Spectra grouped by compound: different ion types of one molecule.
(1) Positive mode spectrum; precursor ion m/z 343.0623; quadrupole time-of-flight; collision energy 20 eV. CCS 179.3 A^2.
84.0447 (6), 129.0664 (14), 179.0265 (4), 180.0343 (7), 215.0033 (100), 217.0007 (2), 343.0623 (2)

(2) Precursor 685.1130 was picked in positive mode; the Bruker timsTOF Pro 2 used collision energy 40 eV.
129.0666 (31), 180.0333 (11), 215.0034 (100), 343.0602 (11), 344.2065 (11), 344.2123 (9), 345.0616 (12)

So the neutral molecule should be 342.0550 from 343.0623 as [M+H]+, 342.0529 from 685.1130 as [2M+H]+.
What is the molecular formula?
C15H16Cl2N2O3
Annotated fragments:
from the [2M+H]+ precursor, 215.0034 C10H9Cl2O+; 129.0666 C5H9N2O2+
Common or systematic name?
(2R)-N-(8,9-dichloro-2,3,4,5-tetrahydro-1-benzoxepin-5-yl)-5-oxopyrrolidine-2-carboxamide
Annotation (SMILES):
c1cc2c(c(Cl)c1Cl)OCCCC2NC(=O)C1CCC(=O)N1
